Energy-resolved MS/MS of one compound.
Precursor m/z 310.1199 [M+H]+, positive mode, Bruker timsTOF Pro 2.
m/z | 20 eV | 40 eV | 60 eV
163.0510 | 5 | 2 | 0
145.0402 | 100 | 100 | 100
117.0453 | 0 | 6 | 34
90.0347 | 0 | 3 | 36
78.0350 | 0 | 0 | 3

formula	C17H15N3O3
smiles	c1cccc(C(CNC(=O)c2cnn3ccccc23)C(=O)O)c1
